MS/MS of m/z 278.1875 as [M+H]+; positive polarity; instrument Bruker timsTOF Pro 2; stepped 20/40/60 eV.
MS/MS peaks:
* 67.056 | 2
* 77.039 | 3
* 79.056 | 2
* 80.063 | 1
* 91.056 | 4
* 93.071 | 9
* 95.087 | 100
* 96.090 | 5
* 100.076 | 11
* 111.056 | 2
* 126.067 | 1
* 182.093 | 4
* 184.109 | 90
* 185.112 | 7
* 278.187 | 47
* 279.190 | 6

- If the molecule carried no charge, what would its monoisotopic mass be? 277.1790
- Which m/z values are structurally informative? 100.076 = methylene-morpholinium
- Empirical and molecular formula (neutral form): C15H23N3O2
- Ring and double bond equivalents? 6
- Groups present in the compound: tertiary amine, morpholine
- Top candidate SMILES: Cc1noc(C2CN(CC3=CCCCC3)CC(C)O2)n1
